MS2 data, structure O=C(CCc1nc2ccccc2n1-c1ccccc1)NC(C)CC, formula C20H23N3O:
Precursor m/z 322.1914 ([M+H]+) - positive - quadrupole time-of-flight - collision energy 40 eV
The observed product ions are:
mz=206.0843 int=6, mz=207.0922 int=85, mz=221.1079 int=17, mz=248.1186 int=21, mz=249.1028 int=100
CCS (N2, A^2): 183.9
